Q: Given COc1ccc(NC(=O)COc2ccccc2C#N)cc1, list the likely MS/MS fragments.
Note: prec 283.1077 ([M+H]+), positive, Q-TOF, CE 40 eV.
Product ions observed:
|mz|Abund|annotation|
|---:|---:|---:|
|121.0652|1.00||
|136.0764|0.34|C8H10NO+|
|132.0448|0.32|C8H6NO+|
|108.0446|0.32|C6H6NO+|
|102.0340|0.26|C7H4N+|
|104.0497|0.24|C7H6N+|
|123.0683|0.20|C7H9NO+|
|77.0386|0.18|C6H5+|
|93.0574|0.16|C6H7N+|
|164.0714|0.13|C9H10NO2+|
|106.0652|0.10|C7H8N+|
|124.0754|0.10|C7H10NO+|
Ion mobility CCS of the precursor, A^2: 164.0
